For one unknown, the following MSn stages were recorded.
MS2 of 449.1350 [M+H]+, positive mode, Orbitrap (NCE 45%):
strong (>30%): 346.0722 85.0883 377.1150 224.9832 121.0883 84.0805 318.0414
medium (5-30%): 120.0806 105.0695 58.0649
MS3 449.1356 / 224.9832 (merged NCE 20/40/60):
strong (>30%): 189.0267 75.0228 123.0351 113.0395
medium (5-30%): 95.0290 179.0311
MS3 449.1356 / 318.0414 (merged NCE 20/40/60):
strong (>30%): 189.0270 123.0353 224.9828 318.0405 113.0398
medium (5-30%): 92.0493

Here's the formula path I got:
C19H24F3N2O5S+, minus C12H20N2O2 gives C7H4F3O3S+
C19H24F3N2O5S+, minus C6H13NO2 gives C13H11F3NO3S+
1. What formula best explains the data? C19H23F3N2O5S
2. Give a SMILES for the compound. CC1OC2(CC3CCC(C2)N3S(=O)(=O)c2ccc(OC(F)(F)F)cc2)CN(C)C1=O
